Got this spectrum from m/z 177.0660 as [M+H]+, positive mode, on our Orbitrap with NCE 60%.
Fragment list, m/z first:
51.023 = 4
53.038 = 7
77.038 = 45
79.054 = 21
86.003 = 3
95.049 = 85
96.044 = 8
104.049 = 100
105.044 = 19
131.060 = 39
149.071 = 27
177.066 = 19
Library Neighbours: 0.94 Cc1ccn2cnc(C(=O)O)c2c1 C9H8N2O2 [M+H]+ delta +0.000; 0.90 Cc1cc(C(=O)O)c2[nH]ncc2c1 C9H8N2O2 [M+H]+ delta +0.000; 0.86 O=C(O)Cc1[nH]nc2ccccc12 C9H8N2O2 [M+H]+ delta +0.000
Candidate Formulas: C9H8N2O2 (+0.8 ppm)
Formula: C9H8N2O2
Precursor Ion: C9H9N2O2+
Fragments: 149.071 C8H9N2O+; 131.060 C8H7N2+
Smiles: Cc1ccn2cc(C(=O)O)nc2c1
Name: 7-methylimidazo[1,2-a]pyridine-2-carboxylic acid
